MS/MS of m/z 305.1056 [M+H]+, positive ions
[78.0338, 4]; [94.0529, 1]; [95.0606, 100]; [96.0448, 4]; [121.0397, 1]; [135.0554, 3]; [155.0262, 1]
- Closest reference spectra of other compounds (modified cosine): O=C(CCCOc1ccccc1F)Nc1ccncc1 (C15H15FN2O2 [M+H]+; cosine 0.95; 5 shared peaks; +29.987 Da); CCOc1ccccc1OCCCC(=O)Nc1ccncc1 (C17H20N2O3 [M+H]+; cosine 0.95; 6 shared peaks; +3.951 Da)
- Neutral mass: 304.0979
- Identify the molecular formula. C16H17ClN2O2
- Determine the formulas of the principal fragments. 95.0606 C5H7N2+; 78.0338 C5H4N+
- Groups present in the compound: amide, benzene ring, pyridine, aryl chloride
- What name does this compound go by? 4-(4-chloro-2-methylphenoxy)-N-(pyridin-4-yl)butanamide
- Structure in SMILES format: n1ccc(NC(=O)CCCOc2ccc(Cl)cc2C)cc1
- MS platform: Bruker timsTOF Pro 2
- Which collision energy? 40 eV
- CCS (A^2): 169.7
